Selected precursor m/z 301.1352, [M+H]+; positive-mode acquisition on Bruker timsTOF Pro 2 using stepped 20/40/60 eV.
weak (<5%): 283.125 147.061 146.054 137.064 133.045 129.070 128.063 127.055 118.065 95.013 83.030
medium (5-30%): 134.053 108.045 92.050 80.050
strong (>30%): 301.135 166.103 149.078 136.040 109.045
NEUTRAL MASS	300.1274
PRECURSOR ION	C17H18FN2O2+
FRAGMENTS	283.125 C17H16FN2O+, 166.103 C10H13FN+, 149.078 C10H10F+, 136.040 C7H6NO2+, 134.053 C9H7F+, 133.045 C9H6F+, 129.070 C10H9+, 109.045 C7H6F+
NEUTRAL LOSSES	H2O (water) to 283.125
DIAGNOSTIC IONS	109.045 = fluorobenzyl
FORMULA	C17H17FN2O2
RDBE	10
GROUPS	amide; benzene ring; pyridine; aryl fluoride
SMILES	Cc1cc(=O)c(C(=O)N2CCc3ccc(F)cc3C2C)c[nH]1
